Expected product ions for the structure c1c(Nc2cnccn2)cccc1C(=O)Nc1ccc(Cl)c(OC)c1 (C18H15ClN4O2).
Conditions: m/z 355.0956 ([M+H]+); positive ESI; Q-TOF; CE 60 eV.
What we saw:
[77.039, 29] C6H5+; [89.039, 39] C7H5+; [92.050, 116] C6H6N+; [102.035, 109] C7H4N+; [116.050, 214];
[129.046, 36]; [130.044, 37] C6H9ClN+; [142.053, 51]; [143.061, 516]; [169.064, 229];
[170.072, 1000] C10H8N3+; [198.067, 28] C11H8N3O+
CCS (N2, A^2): 173.8
